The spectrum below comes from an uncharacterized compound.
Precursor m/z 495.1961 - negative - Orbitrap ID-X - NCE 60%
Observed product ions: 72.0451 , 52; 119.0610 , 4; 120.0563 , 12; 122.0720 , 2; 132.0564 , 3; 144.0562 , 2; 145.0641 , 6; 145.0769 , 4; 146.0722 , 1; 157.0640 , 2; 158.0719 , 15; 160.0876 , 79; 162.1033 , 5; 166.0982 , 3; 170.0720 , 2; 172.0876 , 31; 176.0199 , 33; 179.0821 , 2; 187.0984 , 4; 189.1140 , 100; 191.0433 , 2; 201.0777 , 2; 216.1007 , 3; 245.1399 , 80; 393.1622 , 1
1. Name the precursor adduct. [M+HCOO]-
2. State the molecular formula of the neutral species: C21H25F3N6O2
3. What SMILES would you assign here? C(F)(F)(F)c1cc(N2CCc3ncnc(NC4CCN(C(=O)CC)C4)c3C2)cnc1OC
4. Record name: Leniolisib
